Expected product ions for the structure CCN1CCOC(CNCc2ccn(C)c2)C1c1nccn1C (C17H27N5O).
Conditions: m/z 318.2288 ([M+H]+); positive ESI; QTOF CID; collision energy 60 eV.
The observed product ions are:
- +++ (> 30 %): 94.065 [C6H8N+]
- ++ (5–30 %): 78.033 [C5H4N+] / 93.058 [C6H7N+]
- + (≤ 5 %): 114.092 [C6H12NO+]
